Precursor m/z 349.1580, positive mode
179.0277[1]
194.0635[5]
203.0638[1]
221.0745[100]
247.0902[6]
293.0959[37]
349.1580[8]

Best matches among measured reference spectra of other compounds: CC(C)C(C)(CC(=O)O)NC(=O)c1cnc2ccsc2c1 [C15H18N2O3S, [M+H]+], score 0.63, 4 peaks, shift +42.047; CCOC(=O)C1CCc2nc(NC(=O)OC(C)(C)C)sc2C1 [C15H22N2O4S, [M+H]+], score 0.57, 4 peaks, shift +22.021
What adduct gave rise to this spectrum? [M+H]+
Exact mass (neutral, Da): 348.1508
Formula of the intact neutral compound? C18H24N2O3S
Tentative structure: CCCCOC(=O)C(C)n1cnc2sc3c(c2c1=O)CCC(C)C3
Instrument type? Orbitrap ID-X
CE: NCE 45%
